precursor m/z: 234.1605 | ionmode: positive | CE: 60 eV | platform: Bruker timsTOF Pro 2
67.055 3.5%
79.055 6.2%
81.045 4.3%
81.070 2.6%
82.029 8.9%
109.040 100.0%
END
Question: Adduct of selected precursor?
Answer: [M+H-H2O]+
Question: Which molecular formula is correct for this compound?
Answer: C13H21N3O2
Question: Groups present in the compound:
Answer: amide, alcohol, pyrazole
Question: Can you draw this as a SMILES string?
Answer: Cn1cc(C(=O)NCC2(O)CCCCCC2)cn1
